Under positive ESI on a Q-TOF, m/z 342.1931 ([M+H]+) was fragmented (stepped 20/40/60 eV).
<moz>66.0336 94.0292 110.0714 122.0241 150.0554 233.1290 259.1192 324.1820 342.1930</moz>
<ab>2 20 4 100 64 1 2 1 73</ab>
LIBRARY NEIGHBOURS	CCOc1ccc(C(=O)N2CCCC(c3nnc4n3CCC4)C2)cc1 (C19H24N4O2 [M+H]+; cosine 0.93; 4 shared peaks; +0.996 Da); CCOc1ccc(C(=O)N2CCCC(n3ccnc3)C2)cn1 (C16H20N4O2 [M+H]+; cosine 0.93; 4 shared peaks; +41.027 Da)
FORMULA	C18H23N5O2
FRAGMENTS	150.0554 C8H8NO2+; 122.0241 C6H4NO2+; 94.0292 C5H4NO+
RDBE	10
SMILES	CCOc1ccc(C(=O)N2CCC(Nc3ccc(C)nn3)CC2)cn1
NAME	N-[1-(6-ethoxypyridine-3-carbonyl)piperidin-4-yl]-6-methylpyridazin-3-amine
